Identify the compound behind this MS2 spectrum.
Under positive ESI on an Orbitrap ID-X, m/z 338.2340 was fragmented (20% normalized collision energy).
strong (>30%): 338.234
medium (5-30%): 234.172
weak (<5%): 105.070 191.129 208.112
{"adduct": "[M+H]+", "neutral_mass": "337.2266", "precursor_ion": "C20H28N5+", "formula": "C20H27N5", "name": "4-[4-(1-phenylethyl)piperazin-1-yl]-6-(pyrrolidin-1-yl)pyrimidine", "smiles": "CC(c1ccccc1)N1CCN(c2cc(N3CCCC3)ncn2)CC1"}
